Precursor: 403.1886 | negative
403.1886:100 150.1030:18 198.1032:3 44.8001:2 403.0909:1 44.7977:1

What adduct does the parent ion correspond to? [M-H]-
What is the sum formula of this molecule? C22H24N6O2
Rings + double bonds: 14
Best-matching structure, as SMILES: Cn1nc2c(c1NC(=O)C(=O)N1CCc3c(cnn3-c3ccccc3)C1)CCCC2
Instrument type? Orbitrap ID-X
Energy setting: 20% (normalized)
